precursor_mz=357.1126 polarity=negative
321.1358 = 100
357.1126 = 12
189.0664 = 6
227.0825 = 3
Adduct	[M+Cl]-
Neutral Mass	322.1430
Formula	C18H18N4O2
Neutral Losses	ClH (hydrogen chloride) to 321.1358
Smiles	c1ccc(N2CC(NC(=O)c3cc4ccc(OC)cc4[nH]3)C2)nc1
Instrument	Orbitrap ID-X
Collision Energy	NCE 15%
